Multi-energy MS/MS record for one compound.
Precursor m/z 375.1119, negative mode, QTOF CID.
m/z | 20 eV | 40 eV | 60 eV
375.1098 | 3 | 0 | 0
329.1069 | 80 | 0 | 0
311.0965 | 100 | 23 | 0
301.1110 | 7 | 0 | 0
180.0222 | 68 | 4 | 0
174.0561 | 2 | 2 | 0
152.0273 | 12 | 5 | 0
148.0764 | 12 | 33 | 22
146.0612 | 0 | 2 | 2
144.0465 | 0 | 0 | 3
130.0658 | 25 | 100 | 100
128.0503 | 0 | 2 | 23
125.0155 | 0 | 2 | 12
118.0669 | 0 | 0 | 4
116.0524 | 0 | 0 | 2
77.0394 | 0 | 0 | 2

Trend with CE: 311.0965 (C18H16ClN2O-) dominant early, 130.0658 (C9H8N-) dominant late.
What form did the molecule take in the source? [M+HCOO]-. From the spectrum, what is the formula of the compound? C18H19ClN2O2. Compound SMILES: Cc1cc(CNC(=O)NC2c3ccccc3CC2O)ccc1Cl.
